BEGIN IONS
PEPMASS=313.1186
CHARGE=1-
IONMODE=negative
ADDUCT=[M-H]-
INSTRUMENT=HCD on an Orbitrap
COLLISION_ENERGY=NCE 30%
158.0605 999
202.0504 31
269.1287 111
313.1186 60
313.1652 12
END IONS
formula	C17H18N2O4
smiles	C1CC(C(=O)O)CN(C(=O)c2cc(=O)c3ccccc3n2C)C1
